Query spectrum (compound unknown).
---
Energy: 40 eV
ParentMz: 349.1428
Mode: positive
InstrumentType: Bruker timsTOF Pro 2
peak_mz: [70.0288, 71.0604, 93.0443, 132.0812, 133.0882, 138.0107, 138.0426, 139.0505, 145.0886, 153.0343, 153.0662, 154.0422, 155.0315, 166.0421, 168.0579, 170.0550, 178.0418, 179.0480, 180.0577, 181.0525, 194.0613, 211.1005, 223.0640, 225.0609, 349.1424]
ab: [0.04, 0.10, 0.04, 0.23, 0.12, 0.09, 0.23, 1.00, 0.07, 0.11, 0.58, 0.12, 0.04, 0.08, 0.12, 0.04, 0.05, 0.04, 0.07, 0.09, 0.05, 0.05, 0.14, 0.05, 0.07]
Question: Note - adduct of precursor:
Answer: [M+H]+
Question: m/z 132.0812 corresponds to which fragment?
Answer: C9H10N+
Question: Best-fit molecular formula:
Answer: C17H21ClN4O2
Question: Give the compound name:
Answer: 1-(4-chlorophenyl)-4-(5-methoxy-1,3-dimethyl-1H-pyrazole-4-carbonyl)piperazine
Question: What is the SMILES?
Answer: COc1c(C(=O)N2CCN(c3ccc(Cl)cc3)CC2)c(C)nn1C
